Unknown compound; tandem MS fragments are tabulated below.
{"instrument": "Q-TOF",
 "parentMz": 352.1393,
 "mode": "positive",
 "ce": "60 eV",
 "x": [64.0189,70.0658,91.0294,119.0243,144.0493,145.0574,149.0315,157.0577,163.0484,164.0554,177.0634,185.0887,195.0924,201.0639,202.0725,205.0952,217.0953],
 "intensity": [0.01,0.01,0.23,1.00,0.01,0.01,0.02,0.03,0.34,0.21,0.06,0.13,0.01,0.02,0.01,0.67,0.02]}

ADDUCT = [M+H]+
NEUTRAL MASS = 351.1307
PRECURSOR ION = C16H17F3N5O+
FRAGMENTS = 205.0952 C9H12F3N2+; 185.0887 C9H11F2N2+; 177.0634 C7H8F3N2+; 163.0484 C6H6F3N2+; 157.0577 C7H7F2N2+; 119.0243 C6H3N2O+; 91.0294 C5H3N2+
FORMULA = C16H16F3N5O
RDBE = 10
GROUPS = amide, nitrile, piperidine, imidazole, trifluoromethyl
SMILES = C1CC(c2nc(C(F)(F)F)cn2C)CN(C(=O)c2c[nH]c(C#N)c2)C1
